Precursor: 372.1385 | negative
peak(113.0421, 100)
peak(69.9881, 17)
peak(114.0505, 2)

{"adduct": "[M-H]-", "candidate_formulas": "C19H23N3O3S (-0.6 ppm), C16H21F6NO2 (-5.0 ppm), C11H28ClN7OS2 (-7.4 ppm), C20H21F2N3S (+9.0 ppm); 85 CHNOPSFCl formulas within 10 ppm", "formula": "C19H23N3O3S", "precursor_ion": "C19H22N3O3S-", "groups": "amide; carbamate; benzene ring; thiazole", "name": "2-methyl-4-(2-methylpropyl)-N-{[4-(2-oxo-1,3-oxazolidin-3-yl)phenyl]methyl}-1,3-thiazole-5-carboxamide", "smiles": "Cc1nc(CC(C)C)c(C(=O)NCc2ccc(N3CCOC3=O)cc2)s1", "instrument": "Bruker timsTOF Pro 2", "collision_energy": "60 eV", "ccs": "201.7"}
